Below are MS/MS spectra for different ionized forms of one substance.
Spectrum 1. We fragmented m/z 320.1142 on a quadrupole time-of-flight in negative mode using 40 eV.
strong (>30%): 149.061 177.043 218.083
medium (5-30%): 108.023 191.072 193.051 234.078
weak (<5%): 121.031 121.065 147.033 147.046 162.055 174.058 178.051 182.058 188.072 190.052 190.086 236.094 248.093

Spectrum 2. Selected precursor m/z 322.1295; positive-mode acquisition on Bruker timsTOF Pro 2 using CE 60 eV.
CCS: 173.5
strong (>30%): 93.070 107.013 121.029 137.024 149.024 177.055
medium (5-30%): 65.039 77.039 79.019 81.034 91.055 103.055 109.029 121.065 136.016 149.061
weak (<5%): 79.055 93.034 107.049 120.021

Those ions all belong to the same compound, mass 321.1215 from 320.1142 as [M-H]-, 321.1222 from 322.1295 as [M+H]+.
{"formula": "C16H19NO6", "fragments": "from the [M+H]+ precursor, 177.055 C10H9O3+; 149.024 C8H5O3+; 137.024 C7H5O3+; 121.029 C7H5O2+; 107.013 C6H3O2+", "smiles": "O=C(O)CC1COCCN1C(=O)c1ccc2c(c1)OCCCO2"}
